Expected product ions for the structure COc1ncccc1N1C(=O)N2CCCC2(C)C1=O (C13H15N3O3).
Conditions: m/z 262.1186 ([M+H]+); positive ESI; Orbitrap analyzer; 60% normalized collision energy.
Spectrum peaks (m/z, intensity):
Big peaks: 84.0805 [C5H10N+], 136.0266 [C6H4N2O2+], 151.0501 [C7H7N2O2+] | Mid-size peaks: 42.0337 [C2H4N+], 92.0366 [C5H4N2+], 95.0601 [C5H7N2+], 123.0551 [C6H7N2O+], 137.0344 [C6H5N2O2+]
